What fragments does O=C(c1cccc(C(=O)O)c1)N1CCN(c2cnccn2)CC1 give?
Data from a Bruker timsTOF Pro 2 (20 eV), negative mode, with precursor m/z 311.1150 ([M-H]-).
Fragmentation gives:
peak_mz: 311.116; intensity: 100 | peak_mz: 267.126; intensity: 70 | peak_mz: 120.056; intensity: 30 | peak_mz: 240.115; intensity: 14 | peak_mz: 146.061; intensity: 12 | peak_mz: 238.099; intensity: 4
